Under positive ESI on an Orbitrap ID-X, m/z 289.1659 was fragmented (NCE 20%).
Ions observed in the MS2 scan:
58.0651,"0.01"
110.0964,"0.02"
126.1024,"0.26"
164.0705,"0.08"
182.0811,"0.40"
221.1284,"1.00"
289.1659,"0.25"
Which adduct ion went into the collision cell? [M+H]+. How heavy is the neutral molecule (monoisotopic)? 288.1586. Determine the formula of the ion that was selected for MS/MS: C15H21N4O2+. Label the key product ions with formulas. 221.1284 C12H17N2O2+, 164.0705 C9H10NO2+, 126.1024 C6H12N3+. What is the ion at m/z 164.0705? C9H10NO2+. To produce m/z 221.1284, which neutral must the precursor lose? C3H4N2. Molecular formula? C15H20N4O2. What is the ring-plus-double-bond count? 8. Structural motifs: amide; pyridine; pyrazole. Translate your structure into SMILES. CCc1[nH]c(=O)c(C(=O)N(C)CCn2cccn2)cc1C.
